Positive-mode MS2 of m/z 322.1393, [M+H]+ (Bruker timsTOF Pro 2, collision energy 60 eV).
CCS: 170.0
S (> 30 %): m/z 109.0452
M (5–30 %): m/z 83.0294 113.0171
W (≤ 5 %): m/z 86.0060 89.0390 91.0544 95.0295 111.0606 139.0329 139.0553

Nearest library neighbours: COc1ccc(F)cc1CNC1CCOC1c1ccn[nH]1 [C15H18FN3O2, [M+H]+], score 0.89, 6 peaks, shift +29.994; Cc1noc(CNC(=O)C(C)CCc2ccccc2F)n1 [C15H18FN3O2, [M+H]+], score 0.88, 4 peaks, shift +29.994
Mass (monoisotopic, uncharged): 321.1311
Formula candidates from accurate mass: C11H15F4N7 (-1.5 ppm), C16H20FN3OS (+2.8 ppm), C10H20ClF4N5 (-7.2 ppm); 42 CHNOPSFCl formulas within 10 ppm
Write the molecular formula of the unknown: C16H20FN3OS
Which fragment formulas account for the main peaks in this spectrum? 139.0329 C6H7N2S+, 113.0171 C4H5N2S+, 109.0452 C7H6F+, 86.0060 C3H4NS+, 83.0294 C5H4F+
Proposed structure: c1(F)ccc(OC)c(CNC2CCN(c3nccs3)CC2)c1
